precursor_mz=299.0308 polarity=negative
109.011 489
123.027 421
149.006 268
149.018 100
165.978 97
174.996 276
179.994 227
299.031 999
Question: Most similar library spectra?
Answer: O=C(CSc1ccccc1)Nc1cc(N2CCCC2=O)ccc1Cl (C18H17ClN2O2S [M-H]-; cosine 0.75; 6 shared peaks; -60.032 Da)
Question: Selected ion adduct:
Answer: [M-H]-
Question: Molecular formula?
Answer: C15H12N2OS2
Question: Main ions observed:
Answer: 174.996 C8H3N2OS-; 149.018 C7H5N2S-; 149.006 C8H5OS-; 123.027 C7H7S-; 109.011 C6H5S-
Question: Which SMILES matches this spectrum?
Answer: O=C(CSc1ccccc1)Nc1ccc2scnc2c1
Question: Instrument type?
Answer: Orbitrap ID-X
Question: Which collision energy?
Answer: stepped or merged NCE 20/30/60
